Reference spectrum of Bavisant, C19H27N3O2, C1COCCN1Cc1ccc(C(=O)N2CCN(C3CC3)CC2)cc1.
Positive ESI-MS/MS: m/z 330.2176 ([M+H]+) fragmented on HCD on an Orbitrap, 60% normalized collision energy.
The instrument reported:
(204.1022 19)
(158.0967 8)
(131.0855 22)
(131.0490 8)
(125.1073 14)
(124.0994 59)
(119.0490 16)
(118.0412 23)
(117.0698 8)
(109.0759 14)
(105.0697 17)
(105.0333 100)
(97.0758 19)
(96.0806 14)
(95.0602 10)
(91.0540 44)
(82.0649 15)
(70.0649 9)
(68.0493 20)
(56.0494 10)
